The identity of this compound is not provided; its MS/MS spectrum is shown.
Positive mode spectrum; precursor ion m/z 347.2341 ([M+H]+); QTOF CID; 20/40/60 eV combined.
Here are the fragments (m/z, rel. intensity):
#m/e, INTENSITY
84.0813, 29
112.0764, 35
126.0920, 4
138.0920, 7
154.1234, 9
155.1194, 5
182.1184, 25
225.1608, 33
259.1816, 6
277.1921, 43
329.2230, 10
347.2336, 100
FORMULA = C20H30N2O3
SMILES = Cc1cccc(C)c1OCCNC(=O)C1CCCN(C(=O)C(C)C)C1
